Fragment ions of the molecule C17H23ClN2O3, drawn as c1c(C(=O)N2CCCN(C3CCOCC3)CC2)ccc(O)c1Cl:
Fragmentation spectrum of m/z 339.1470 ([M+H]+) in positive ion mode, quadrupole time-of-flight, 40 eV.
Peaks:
tall, 30-100%: 154.990
medium, 5-30%: 101.107 185.164 212.047 224.047
short, 0-5%: 126.994 128.107 140.107
CCS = 180.2
